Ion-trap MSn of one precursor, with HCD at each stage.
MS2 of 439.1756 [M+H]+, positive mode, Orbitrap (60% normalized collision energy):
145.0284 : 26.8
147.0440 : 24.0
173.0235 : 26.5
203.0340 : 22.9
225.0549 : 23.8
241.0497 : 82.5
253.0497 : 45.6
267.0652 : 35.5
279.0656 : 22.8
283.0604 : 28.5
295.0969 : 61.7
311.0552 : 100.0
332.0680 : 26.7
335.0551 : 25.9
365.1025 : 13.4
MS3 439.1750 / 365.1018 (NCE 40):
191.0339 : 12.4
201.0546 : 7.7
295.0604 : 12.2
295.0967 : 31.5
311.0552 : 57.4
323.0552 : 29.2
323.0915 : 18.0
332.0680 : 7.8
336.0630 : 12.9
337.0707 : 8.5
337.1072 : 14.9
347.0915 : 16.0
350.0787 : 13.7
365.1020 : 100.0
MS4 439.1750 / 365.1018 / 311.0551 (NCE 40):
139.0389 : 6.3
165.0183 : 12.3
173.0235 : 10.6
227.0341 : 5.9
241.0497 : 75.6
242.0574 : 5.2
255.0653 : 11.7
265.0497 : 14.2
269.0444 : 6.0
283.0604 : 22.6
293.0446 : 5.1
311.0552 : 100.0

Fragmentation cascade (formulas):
C25H27O7+, minus C4H10O gives C21H17O6+, minus C4H6 gives C17H11O6+
{"formula": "C25H26O7", "smiles": "C=C(C)C(O)Cc1c(O)cc(O)c2c(=O)c(CC=C(C)C)c(-c3ccc(O)cc3O)oc12"}
